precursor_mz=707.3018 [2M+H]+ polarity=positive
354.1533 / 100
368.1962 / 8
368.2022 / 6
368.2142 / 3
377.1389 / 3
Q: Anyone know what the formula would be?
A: C16H18F3N5O
Q: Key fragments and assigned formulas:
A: 354.1533 C16H19F3N5O+
Q: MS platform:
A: Bruker timsTOF Pro 2
Q: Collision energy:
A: 40 eV
Q: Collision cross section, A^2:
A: 255.7
